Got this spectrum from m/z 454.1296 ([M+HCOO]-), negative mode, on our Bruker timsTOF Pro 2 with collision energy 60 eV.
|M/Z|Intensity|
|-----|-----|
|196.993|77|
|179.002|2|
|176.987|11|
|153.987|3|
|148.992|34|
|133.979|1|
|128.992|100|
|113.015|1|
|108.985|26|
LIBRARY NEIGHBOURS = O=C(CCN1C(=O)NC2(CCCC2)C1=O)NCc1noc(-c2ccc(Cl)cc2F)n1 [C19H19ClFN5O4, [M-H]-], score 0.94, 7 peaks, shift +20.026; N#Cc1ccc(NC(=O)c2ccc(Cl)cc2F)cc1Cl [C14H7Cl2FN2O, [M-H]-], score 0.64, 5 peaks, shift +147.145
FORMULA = C18H21ClFN5O3
PRECURSOR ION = C19H22ClFN5O5-
FRAGMENTS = 196.993 C8H3ClFN2O-, 148.992 C7H2ClN2-, 128.992 C6H3ClF-, 108.985 C6H2Cl-
SMILES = O=C(CNC(=O)NCC1CCCC1)NCc1noc(-c2ccc(Cl)cc2F)n1
NAME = N-{[5-(4-chloro-2-fluorophenyl)-1,2,4-oxadiazol-3-yl]methyl}-2-{[(cyclopentylmethyl)carbamoyl]amino}acetamide
